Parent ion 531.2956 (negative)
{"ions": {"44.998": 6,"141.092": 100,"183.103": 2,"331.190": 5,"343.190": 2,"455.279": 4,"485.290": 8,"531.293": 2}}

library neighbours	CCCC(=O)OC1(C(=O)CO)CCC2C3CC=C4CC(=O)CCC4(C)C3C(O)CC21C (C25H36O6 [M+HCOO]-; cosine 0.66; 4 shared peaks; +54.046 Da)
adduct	[M+HCOO]-
formula	C29H42O6
precursor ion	C30H43O8-
class	Steroids and steroid derivatives / Pregnane steroids
smiles	O=C(CCC1CCCC1)OCC(=O)C1(O)CCC2C3CCC4=CC(=O)CCC4(C)C3C(O)CC21C
name	Hydrocortisone cypionate
instrument	Orbitrap ID-X
collision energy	20% (normalized)
